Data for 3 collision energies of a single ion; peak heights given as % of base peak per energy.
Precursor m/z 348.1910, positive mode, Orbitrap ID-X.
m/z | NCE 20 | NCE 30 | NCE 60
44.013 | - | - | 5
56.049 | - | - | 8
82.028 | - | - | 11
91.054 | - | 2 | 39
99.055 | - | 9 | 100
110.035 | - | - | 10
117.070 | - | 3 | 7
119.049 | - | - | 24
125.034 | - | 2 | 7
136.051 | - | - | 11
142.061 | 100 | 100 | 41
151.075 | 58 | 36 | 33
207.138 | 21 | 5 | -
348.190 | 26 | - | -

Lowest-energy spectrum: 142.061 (C5H8N3O2+) on top. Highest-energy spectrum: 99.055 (C4H7N2O+) on top.
1. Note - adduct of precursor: [M+H]+
2. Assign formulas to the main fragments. 151.075 C9H11O2+; 142.061 C5H8N3O2+; 136.051 C6H6N3O+; 119.049 C8H7O+; 99.055 C4H7N2O+; 91.054 C7H7+; 82.028 C4H4NO+
3. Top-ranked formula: C18H25N3O4
4. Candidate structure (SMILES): CCCCOc1ccc(C(C)NC(=O)c2cc(=O)[nH]n2C)cc1OC
